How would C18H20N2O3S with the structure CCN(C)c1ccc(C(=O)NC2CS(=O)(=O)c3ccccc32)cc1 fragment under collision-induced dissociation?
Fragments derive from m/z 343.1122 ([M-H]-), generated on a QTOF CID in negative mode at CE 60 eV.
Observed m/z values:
+++ (30-100%) | 101.040, 116.050, 117.034, 119.050, 146.060, 219.093, 222.093, 249.104
++ (5-30%) | 93.035, 104.050, 105.058, 108.004, 121.029, 132.999, 144.045, 176.107, 208.075, 220.077, 240.049, 247.088
Ion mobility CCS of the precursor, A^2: 189.8
